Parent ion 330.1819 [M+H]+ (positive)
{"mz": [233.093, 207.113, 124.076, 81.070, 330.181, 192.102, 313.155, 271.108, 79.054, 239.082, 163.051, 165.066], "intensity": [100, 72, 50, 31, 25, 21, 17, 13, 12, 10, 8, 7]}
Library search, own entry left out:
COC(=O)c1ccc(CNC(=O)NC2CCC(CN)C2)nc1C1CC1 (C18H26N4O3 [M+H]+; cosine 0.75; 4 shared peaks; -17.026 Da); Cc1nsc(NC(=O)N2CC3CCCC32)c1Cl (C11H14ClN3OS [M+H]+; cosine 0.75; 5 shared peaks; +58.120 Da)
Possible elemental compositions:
C15H24FN3O4 (-1.4 ppm), C18H23N3O3 (+2.1 ppm), C16H28NO4P (-3.0 ppm), C14H27F3NO2P (+4.5 ppm), C12H24N7O2P (+5.2 ppm); 35 CHNOPSFCl formulas within 10 ppm
What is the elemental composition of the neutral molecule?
C18H23N3O3
Best-matching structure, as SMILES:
C1(N)CC(c2nc(-c3ccc(OCCC)c(OC)c3)no2)C2CC12
Which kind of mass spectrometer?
Bruker timsTOF Pro 2
CE:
20 eV
Collision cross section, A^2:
191.6
